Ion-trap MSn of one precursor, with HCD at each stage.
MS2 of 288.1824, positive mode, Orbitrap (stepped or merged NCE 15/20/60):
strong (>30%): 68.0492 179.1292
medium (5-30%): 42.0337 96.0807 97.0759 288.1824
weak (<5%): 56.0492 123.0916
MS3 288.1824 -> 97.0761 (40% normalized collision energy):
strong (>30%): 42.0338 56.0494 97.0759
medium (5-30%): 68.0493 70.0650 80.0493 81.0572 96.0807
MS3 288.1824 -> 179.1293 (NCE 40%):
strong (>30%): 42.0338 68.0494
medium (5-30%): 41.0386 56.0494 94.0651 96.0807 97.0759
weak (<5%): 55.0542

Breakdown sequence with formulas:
C15H22N5O+ -(C6H7NO)-> C9H15N4+
adduct	[M+H]+
formula	C15H21N5O
smiles	Cc1cccnc1OC1CCN(Cc2cn(C)nn2)CC1
